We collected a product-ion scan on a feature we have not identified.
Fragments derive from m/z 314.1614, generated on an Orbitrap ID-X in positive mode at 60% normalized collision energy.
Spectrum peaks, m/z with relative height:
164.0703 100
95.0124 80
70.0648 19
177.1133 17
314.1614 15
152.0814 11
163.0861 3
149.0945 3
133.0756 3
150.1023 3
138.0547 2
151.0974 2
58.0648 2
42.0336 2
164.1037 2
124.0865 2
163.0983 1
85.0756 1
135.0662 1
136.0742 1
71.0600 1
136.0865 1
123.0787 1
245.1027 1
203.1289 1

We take [M+H]+, so the intact neutral weighs 314.1614 - 1.0073 = 313.1541 Da.
12 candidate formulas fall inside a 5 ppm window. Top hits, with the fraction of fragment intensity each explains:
C16H19N5O2 +0.8 ppm, 99%
C13H20FN5O3 -2.9 ppm, 99%
C11H20ClN9 +3.5 ppm, 23%
C14H24N3O3P -4.5 ppm, 90%
Coverage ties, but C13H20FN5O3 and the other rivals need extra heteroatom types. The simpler C16H19N5O2 is right (+0.8 ppm; RDBE 10).
Here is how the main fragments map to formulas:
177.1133 C9H13N4+, loss of C7H7NO2
164.0703 C9H10NO2+, loss of C7H10N4
163.0861 C9H11N2O+, loss of C7H9N3O
149.0945 C8H11N3+, loss of C8H9N2O2
95.0124 C5H3O2+, loss of C11H17N5
70.0648 C4H8N+, loss of C12H12N4O2
Portions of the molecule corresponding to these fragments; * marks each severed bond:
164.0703 *CCN(CC*)C(=O)c1ccco1
95.0124 *C(=O)c1ccco1
Final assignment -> 1-(FURAN-2-CARBONYL)-4-{3-METHYL-2H,3H-IMIDAZO[1,2-C]PYRIMIDIN-7-YL}PIPERAZINE, C16H19N5O2, CC1CN=C2C=C(N3CCN(C(=O)c4ccco4)CC3)N=CN21
